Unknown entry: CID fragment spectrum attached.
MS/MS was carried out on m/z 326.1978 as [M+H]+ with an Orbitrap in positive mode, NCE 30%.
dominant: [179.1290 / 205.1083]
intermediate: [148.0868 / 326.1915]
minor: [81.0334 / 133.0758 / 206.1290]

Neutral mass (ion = [M+H]+): 326.1978 - 1.0073 = 325.1905 Da.
Neutral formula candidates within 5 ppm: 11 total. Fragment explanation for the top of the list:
C10H25ClFN9 -0.1 ppm, 28%
C18H23N5O +0.8 ppm, 100%
C15H24FN5O2 -2.7 ppm, 100%
Coverage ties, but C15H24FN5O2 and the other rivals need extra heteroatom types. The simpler C18H23N5O is right (+0.8 ppm; RDBE 10).
Fragments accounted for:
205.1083 C10H13N4O+, loss of C8H11N
179.1290 C9H15N4+, loss of C9H9NO
148.0868 C8H10N3+, loss of C10H14N2O
Fragment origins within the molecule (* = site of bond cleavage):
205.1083 *C(=O)NCc1nccc(N2CCCC2)n1
179.1290 *NCc1nccc(N2CCCC2)n1
148.0868 *c1nccc(N2CCCC2)n1
Note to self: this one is Cc1ccc(NC(=O)NCc2nccc(N3CCCC3)n2)c(C)c1, C18H23N5O.
